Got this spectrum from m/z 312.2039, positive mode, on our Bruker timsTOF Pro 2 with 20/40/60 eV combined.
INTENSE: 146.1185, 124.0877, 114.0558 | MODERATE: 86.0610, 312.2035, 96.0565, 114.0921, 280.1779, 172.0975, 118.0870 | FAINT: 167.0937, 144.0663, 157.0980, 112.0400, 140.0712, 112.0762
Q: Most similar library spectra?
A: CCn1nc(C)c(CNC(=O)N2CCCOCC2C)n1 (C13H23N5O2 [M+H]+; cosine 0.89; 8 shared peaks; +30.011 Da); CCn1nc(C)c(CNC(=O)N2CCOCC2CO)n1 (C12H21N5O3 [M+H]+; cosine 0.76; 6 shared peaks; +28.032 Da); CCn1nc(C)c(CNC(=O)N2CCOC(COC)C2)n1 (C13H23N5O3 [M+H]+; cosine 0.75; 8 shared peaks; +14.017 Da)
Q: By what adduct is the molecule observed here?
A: [M+H]+
Q: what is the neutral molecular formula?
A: C14H25N5O3
Q: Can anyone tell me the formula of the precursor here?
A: C14H26N5O3+
Q: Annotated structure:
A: CCn1nc(C)c(CNC(=O)N2CCOCC2CCOC)n1
